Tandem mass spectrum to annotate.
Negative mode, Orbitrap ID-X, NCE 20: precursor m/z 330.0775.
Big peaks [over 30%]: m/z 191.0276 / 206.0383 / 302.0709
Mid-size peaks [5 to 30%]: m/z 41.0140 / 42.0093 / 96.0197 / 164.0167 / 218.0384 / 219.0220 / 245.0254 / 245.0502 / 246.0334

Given [M-H]-, one obtains M = 330.0775 + 1.0073 = 331.0848 Da.
Of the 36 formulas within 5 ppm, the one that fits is C13H13N7O2S (-1.1 ppm, RDBE 11).
Top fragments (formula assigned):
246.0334 C11H8N3O2S-, loss of C2H4N4
219.0220 C8H5N5OS-, loss of C5H7N2O
218.0384 C10H8N3OS-, loss of C3H4N4O
206.0383 C9H8N3OS-, loss of C4H4N4O
41.0140 CHN2-, loss of C12H11N5O2S
Rough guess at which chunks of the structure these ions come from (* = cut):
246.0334 *c1noc(CNC(=O)c2c(*)sc3c2CCC3)n1
All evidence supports C13H13N7O2S with the connectivity Cc1noc(CNC(=O)c2c(-n3cnnn3)sc3c2CCC3)n1.
Isomeric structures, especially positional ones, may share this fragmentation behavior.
